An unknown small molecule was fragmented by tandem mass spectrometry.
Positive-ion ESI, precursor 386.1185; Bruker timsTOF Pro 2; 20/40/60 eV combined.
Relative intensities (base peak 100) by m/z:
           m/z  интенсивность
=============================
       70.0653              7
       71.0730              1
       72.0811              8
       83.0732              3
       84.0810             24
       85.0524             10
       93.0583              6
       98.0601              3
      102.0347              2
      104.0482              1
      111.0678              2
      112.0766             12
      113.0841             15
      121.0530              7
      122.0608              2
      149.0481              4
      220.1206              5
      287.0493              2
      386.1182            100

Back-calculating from [M+H]+, 386.1185 - 1.0073 yields a neutral mass of 385.1112 Da.
Taking C19H19N3O4S from the 136 candidates at 10 ppm (+4.1 ppm error, RDBE 12).
Proposed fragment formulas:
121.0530 C7H7NO+, loss of C12H13N2O3S
113.0841 C6H11NO+, loss of C13H9N2O3S
112.0766 C6H10NO+, loss of C13H10N2O3S
85.0524 C4H7NO+, loss of C15H13N2O3S
84.0810 C5H10N+, loss of C14H10N2O4S
72.0811 C4H10N+, loss of C15H10N2O4S
70.0653 C4H8N+, loss of C15H12N2O4S; pyrrolinium (proline/pyrrolidine immonium)
Annotation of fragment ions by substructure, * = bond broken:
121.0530 *COc1cccc(N*)c1
113.0841 *CC(=O)N1CCCC1
112.0766 *CC(=O)N1CCCC1
72.0811 *N1CCCC1
The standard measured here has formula C19H19N3O4S and structure N#Cc1cccc(S(=O)(=O)Nc2cccc(OCC(=O)N3CCCC3)c2)c1.
